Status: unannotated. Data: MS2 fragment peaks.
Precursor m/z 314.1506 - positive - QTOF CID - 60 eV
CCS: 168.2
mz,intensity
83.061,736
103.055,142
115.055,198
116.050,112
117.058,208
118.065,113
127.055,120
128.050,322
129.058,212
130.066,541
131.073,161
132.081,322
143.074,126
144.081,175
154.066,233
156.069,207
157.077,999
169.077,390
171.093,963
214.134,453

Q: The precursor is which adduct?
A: [M+H]+
Q: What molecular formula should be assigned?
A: C17H19N3O3
Q: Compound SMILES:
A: CC(C(=O)O)C(=O)N1CCN(c2cncc3ccccc23)CC1
